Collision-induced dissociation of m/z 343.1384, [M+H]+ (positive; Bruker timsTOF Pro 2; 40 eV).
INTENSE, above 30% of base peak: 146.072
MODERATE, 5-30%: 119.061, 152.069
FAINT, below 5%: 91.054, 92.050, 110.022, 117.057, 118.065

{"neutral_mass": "342.1304", "candidate_formulas": "C14H24F2O5S (-0.4 ppm), C15H17F3N4O2 (+2.2 ppm), C13H22F3N2O3P (-2.6 ppm), C18H16F2N4O (+5.6 ppm), C17H24ClFN2S (-6.3 ppm); 68 CHNOPSFCl formulas within 10 ppm", "formula": "C15H17F3N4O2", "fragments": "152.069 C6H9F3N+, 146.072 C8H8N3+, 92.050 C6H6N+", "rdbe": "8", "smiles": "Cc1cnc2c(cnn2CC(=O)N(CC(F)(F)F)C2CCOC2)c1"}
